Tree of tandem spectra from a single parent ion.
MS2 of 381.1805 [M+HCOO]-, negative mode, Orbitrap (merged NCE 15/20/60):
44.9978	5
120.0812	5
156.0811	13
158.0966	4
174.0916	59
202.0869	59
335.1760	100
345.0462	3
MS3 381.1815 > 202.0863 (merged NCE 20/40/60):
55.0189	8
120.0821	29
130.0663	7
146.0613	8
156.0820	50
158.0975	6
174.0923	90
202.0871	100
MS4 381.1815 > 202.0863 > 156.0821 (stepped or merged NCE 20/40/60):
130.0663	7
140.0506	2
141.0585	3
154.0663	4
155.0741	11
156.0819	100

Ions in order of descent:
C22H25N2O4- -(C10H13NO2)-> C12H12NO2- -(CH2O2)-> C11H10N-
Q: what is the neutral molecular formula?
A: C21H24N2O2
Q: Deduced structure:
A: Cc1ccc(NC(=O)C2CC(=O)N(c3ccc(C)cc3C)C2)c(C)c1
Q: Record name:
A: N,1-bis(2,4-dimethylphenyl)-5-oxopyrrolidine-3-carboxamide
